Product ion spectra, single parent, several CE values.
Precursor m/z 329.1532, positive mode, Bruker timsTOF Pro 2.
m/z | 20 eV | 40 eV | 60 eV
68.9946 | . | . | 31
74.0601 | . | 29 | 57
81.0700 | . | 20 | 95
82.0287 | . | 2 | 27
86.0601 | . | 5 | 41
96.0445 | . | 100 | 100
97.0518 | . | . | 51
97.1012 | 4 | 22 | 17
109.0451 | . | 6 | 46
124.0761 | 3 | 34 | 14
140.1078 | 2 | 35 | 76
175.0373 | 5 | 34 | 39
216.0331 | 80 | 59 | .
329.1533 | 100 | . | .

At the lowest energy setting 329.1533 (C15H25N2O4S+) is the base peak; at the highest, 96.0445 (C5H6NO+) is.
Adduct	[M+H]+
Formula	C15H24N2O4S
Smiles	Cc1cc(CS(=O)(=O)C(C)C(=O)NCC2CCCCC2)no1
Name	N-(cyclohexylmethyl)-2-[(5-methyl-1,2-oxazol-3-yl)methanesulfonyl]propanamide
